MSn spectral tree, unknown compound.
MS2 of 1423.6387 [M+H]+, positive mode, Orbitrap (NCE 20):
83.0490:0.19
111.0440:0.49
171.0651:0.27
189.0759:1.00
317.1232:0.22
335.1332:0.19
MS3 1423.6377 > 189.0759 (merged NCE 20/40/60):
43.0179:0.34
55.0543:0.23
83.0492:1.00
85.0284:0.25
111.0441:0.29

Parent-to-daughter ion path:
C66H103O33+ -(C58H90O28)-> C8H13O5+
{"formula": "C66H102O33", "np_class": "Terpenoids > Triterpenoids", "smiles": "CC(=O)OC1C(C)OC(OC(=O)C23CCC(C)(C)CC2C2=CCC4C5(C)CCC(OC6OC(C(=O)O)C(O)C(O)C6OC6OC(CO)C(O)C(O)C6O)C(C)(C=O)C5CCC4(C)C2(C)CC3O)C(OC2OC(C)C(OC3OCC(O)C(O)C3O)C(O)C2O)C1OC1OC(CO)C(O)C1O"}
